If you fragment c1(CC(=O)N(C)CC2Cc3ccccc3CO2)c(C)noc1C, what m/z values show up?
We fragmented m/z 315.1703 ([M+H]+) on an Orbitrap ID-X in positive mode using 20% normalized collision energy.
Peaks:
  Peak m/z  abundance      label
   44.0495          8     C2H6N+
  110.0598          3    C6H8NO+
  129.0696         14     C10H9+
  138.0547          4   C7H8NO2+
  160.1119         13   C11H14N+
  178.1224         33  C11H16NO+
  315.1698        100 C18H23N2O3+
